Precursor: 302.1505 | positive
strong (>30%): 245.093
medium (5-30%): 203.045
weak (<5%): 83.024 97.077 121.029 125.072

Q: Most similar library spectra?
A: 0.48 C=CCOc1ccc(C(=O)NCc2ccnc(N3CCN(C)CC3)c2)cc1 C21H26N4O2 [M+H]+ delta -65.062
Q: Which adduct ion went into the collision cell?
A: [M+H]+
Q: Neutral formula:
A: C16H19N3O3
Q: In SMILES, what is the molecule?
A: CC(C)c1noc(COc2ccc(C(=O)NC3CC3)cc2)n1
Q: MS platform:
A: Bruker timsTOF Pro 2
Q: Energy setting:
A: 20 eV
Q: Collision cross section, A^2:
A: 180.9
